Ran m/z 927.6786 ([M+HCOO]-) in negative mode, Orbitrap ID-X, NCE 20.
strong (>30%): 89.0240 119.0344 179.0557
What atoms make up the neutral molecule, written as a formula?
C51H94O11
Main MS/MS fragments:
179.0557 C6H11O6-, 119.0344 C4H7O4-, 89.0240 C3H5O3-
What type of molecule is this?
Prenol lipids / Polyterpenoids
Elucidated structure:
CC(C)=CCCC(C)(O)CCCC(C)(O)CCCC(C)(O)CCCC(C)(O)CCCC(C)(O)CCCC(C)=CCCC(C)=CCCC(C)=CCOC1OC(CO)C(O)C(O)C1O
